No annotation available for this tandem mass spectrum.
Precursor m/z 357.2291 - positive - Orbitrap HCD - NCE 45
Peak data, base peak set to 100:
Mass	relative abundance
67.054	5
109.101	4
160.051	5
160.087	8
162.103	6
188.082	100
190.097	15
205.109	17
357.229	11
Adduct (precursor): [M+H]+
Which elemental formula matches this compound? C20H28N4O2
Molecular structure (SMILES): CCn1ncc2cc(C(=O)NC3CCC4(CCOCC4)CC3)c(C)nc21
